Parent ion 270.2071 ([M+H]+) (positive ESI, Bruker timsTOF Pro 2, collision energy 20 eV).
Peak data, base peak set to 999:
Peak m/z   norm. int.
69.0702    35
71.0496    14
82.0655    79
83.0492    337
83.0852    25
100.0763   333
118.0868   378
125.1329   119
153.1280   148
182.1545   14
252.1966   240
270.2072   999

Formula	C15H27NO3
Smiles	CC1(C)CCCC(CC(=O)NCC2(O)CCOC2)C1
